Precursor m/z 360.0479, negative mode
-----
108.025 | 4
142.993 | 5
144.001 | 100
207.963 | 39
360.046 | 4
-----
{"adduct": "[M-H]-", "formula": "C15H17ClFNO4S", "smiles": "C1(S(=O)(=O)Nc2ccc(F)cc2Cl)CCCC=C1C(=O)OCC", "instrument": "Orbitrap ID-X", "collision_energy": "NCE 15/20/60 merged"}
